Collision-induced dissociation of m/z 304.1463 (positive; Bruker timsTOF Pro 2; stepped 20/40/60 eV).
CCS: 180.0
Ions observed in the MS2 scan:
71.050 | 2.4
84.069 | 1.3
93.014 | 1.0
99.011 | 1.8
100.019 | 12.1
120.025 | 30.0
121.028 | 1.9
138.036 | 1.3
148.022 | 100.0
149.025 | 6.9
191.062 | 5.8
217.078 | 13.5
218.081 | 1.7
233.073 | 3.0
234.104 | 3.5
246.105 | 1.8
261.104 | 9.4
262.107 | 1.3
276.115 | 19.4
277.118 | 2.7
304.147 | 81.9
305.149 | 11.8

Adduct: [M+H]+
Formula: C16H18FN3O2
Name: 2-fluoro-5-[4-(oxolan-3-yl)piperazine-1-carbonyl]benzonitrile
Smiles: C1CN(C(=O)c2ccc(F)c(C#N)c2)CCN1C1CCOC1
